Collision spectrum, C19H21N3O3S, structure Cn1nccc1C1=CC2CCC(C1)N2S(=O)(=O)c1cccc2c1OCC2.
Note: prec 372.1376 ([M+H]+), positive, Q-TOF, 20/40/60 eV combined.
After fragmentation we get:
strong (>30%): 372.1385 [C19H22N3O3S+]
medium (5-30%): 91.0547 [C7H7+] 119.0495 [C8H7O+] 147.0925 [C9H11N2+] 160.0878 [C9H10N3+] 161.1087 [C10H13N2+] 162.1156 [C10H14N2+] 173.1079 [C11H13N2+] 174.1032 [C10H12N3+] 183.0117 [C8H7O3S+] 189.1263
weak (<5%): 117.0580 [C8H7N+] 119.0607 [C7H7N2+] 133.0771 [C8H9N2+] 134.0839 [C8H10N2+] 135.0444 146.0838 [C9H10N2+] 188.1191 [C11H14N3+]
CCS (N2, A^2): 187.7
